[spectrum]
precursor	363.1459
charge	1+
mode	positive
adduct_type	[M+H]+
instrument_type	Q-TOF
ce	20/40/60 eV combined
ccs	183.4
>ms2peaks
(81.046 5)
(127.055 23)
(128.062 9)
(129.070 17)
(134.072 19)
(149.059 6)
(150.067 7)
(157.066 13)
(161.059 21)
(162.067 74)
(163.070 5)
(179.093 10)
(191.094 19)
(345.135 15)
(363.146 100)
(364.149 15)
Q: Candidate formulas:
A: C20H18N4O3 (+2.0 ppm), C18H20F2N4S (+2.6 ppm), C10H25ClFN6O3P (-3.3 ppm); 98 CHNOPSFCl formulas within 10 ppm
Q: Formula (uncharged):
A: C20H18N4O3
Q: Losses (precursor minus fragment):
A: H2O (water) to 345.135
Q: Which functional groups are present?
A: amide, benzene ring, furan
Q: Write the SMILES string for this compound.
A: O=C(COc1ccc2ccccc2c1)NCCc1nnc(-c2ccco2)[nH]1
